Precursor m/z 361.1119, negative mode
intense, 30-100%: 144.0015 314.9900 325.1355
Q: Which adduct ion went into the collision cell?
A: [M+Cl]-
Q: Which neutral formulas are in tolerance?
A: C19H19FN2O2 (-1.7 ppm), C22H18N2O (+1.8 ppm), C15H28Cl2O3 (+2.9 ppm), C12H24F2N4S2 (+4.5 ppm); 23 CHNOPSFCl formulas within 5 ppm
Q: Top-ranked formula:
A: C19H19FN2O2
Q: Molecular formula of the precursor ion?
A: C19H19ClFN2O2-
Q: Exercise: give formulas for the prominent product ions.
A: 325.1355 C19H18FN2O2-
Q: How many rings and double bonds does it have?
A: 11
Q: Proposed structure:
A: O=C(Nc1ccc(CC(=O)N2CCCC2)cc1)c1cccc(F)c1
Q: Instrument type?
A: Orbitrap ID-X
Q: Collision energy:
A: NCE 20%
